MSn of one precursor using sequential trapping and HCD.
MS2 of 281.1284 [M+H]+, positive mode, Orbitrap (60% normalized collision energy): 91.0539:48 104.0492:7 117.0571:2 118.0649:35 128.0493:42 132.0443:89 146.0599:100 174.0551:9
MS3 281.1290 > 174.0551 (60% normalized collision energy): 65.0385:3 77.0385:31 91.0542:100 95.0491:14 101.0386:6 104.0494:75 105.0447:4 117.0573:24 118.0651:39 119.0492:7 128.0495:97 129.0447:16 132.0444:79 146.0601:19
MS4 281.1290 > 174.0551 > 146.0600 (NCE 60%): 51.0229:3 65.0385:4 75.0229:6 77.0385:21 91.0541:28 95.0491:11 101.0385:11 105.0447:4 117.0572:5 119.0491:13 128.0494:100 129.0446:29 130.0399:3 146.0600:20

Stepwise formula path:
C17H17N2O2+ -(C7H9N)-> C10H8NO2+ -(CO)-> C9H8NO+
FORMULA	C17H16N2O2
SMILES	O=C(O)C(NCc1ccccc1)c1c[nH]c2ccccc12
